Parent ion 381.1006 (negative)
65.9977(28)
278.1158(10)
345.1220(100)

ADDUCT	[M+Cl]-
FORMULA	C16H19ClN6O
FRAGMENTS	345.1220 C16H18ClN6O-
SMILES	c1(Cl)nc(N(C)C2CN(C(=O)CC#N)CCC2C)c2cc[nH]c2n1
INSTRUMENT	Orbitrap ID-X
COLLISION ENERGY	NCE 15%
